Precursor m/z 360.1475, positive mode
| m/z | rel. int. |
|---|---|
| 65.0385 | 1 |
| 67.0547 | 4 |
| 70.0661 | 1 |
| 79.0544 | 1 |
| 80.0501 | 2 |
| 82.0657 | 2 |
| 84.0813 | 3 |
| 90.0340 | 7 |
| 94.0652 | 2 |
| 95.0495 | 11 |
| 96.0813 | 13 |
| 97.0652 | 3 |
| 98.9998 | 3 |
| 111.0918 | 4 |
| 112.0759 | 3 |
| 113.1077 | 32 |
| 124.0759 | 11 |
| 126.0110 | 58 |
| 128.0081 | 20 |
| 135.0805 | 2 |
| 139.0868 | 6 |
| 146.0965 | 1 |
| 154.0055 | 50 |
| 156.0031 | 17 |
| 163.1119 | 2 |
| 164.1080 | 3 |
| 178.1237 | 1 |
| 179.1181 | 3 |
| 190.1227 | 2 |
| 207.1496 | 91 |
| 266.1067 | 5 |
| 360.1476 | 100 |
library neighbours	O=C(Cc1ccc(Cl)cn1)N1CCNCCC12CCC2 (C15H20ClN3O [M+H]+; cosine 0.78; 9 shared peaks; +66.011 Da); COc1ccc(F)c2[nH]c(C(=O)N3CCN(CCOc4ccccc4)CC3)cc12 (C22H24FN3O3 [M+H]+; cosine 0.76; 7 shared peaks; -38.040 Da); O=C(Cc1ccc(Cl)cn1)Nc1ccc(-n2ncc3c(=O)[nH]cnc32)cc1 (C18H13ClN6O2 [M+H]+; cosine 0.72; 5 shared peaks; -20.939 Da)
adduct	[M+H]+
candidate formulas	C19H22ClN3O2 (+0.5 ppm), C11H26ClN5O4S (+2.3 ppm), C17H18F5N3 (-5.2 ppm), C25H17N3 (-5.6 ppm); 67 CHNOPSFCl formulas within 10 ppm
formula	C19H22ClN3O2
groups	amide; pyridine; piperidine; pyrrolidine; aryl chloride
smiles	O=C(Cc1ccc(Cl)cn1)N1CC2CC(C1)N(C(=O)C1CC13CC3)C2
instrument	Bruker timsTOF Pro 2
collision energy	stepped 20/40/60 eV
ccs	180.0
